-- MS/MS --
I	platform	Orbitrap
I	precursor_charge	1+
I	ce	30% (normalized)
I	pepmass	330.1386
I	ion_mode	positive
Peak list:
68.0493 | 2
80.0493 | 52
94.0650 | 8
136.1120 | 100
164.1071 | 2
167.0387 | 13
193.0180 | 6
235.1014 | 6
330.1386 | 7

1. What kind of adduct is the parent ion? [M+H]+
2. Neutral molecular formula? C16H19N5OS
3. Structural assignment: CC(C)CC(C(=O)Nc1n[nH]c(-c2cccs2)n1)n1cccc1
